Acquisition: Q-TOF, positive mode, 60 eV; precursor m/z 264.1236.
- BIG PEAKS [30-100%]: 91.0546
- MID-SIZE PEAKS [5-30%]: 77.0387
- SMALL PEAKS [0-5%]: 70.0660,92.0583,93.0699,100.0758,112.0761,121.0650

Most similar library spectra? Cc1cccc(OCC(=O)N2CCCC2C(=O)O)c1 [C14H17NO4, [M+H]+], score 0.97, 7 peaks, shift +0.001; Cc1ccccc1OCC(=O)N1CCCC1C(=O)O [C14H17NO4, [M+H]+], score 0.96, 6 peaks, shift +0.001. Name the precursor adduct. [M+H]+. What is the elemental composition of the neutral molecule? C14H17NO4. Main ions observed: 112.0761 C6H10NO+, 91.0546 C7H7+, 77.0387 C6H5+. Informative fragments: 77.0387 = phenyl; 70.0660 = pyrrolinium (proline/pyrrolidine immonium). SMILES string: Cc1ccc(OCC(=O)N2CCCC2C(=O)O)cc1.
